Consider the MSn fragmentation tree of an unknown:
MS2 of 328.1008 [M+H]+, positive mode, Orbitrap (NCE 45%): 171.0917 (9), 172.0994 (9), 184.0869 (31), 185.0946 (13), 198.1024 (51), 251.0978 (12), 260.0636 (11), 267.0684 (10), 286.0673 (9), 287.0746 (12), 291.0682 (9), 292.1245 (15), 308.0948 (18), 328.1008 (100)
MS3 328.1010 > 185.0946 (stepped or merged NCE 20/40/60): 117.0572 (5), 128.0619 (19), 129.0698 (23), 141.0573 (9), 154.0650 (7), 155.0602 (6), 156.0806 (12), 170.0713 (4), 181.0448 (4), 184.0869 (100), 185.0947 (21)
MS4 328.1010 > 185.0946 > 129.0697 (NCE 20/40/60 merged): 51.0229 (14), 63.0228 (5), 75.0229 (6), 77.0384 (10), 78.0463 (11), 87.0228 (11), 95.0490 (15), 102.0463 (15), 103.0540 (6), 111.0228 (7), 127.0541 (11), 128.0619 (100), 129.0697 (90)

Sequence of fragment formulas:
C18H16ClFN3+ -(C7H5ClF)-> C11H11N3+
Give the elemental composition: C18H15ClFN3. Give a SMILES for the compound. Cc1ccc2c(c1)-c1cc(C)nn1C(c1c(F)cccc1Cl)N2.
